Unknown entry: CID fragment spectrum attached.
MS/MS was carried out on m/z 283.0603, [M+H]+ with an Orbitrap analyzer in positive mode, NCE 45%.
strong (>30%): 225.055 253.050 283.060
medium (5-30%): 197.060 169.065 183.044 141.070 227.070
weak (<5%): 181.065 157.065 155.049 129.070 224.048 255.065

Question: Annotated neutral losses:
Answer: CH2O (formaldehyde) to 253.050
Question: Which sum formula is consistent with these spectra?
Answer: C16H10O5
Question: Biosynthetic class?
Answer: Shikimates and Phenylpropanoids / Isoflavonoids / Isoflavones
Question: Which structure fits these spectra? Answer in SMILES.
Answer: c1(=O)c(-c2ccc3c(c2)OCO3)coc2cc(O)ccc12
Question: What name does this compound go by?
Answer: Pseudobaptigenin
